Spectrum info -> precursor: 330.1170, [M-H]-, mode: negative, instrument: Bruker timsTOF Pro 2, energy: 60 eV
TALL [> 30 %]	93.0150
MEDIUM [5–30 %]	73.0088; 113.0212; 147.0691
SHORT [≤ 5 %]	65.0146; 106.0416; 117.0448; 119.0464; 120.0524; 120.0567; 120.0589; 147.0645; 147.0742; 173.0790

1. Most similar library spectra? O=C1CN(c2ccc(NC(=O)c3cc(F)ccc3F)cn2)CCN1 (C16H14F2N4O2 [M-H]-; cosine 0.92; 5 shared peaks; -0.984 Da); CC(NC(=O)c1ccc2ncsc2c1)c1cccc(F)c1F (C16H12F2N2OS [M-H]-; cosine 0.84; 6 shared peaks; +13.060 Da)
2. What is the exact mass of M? 331.1245
3. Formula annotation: C16H15F2N5O
4. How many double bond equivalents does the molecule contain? 11
5. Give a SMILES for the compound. c1cc(C(=O)NCCNc2nnc(C)c(C)c2C#N)c(F)cc1F
6. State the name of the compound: N-{2-[(4-cyano-5,6-dimethylpyridazin-3-yl)amino]ethyl}-2,4-difluorobenzamide
